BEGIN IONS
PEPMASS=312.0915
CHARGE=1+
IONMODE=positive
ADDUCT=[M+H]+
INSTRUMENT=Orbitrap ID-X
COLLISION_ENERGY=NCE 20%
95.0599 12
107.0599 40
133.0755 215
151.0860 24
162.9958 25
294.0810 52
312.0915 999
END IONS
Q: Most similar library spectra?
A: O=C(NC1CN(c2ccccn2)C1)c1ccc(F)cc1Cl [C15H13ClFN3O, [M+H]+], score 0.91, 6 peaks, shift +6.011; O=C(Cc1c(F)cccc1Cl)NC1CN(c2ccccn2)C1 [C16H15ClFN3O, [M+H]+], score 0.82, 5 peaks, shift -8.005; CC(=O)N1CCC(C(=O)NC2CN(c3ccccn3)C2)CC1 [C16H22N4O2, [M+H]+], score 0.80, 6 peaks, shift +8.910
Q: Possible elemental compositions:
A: C15H13N5OS (+0.5 ppm), C10H16F2N3O4P (-1.4 ppm), C10H17NO10 (-3.3 ppm), C12H20ClFNO3P (-3.6 ppm), C12H11F2N5O3 (+3.9 ppm); 26 CHNOPSFCl formulas within 5 ppm
Q: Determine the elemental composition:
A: C15H13N5OS
Q: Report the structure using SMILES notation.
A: C1C(NC(=O)c2ccc3nsnc3c2)CN1c1ccccn1
